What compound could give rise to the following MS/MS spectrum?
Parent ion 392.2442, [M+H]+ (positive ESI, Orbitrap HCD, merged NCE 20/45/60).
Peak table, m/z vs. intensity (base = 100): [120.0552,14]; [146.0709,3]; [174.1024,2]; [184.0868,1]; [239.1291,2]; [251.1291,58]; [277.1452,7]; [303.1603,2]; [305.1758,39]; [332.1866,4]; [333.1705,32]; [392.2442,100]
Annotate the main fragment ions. 333.1705 C20H21N4O+, 305.1758 C19H21N4+, 251.1291 C15H15N4+. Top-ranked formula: C23H29N5O. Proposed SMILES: Cc1ccc(-c2cc3c(N4CCC(C(=O)NC(C)C)CC4)nccn3n2)c(C)c1. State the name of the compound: 1-[2-(2,4-DIMETHYLPHENYL)PYRAZOLO[1,5-A]PYRAZIN-4-YL]-N-(PROPAN-2-YL)PIPERIDINE-4-CARBOXAMIDE.
